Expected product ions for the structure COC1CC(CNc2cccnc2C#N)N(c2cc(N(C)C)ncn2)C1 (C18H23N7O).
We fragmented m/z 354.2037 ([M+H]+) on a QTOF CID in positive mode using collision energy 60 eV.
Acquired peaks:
```text
'235.156','17'
'203.130','37'
'191.130','16'
'179.093','39'
'177.114','13'
'163.099','100'
'151.098','81'
'149.083','48'
'137.095','12'
'136.087','19'
'123.080','13'
'95.061','33'
```
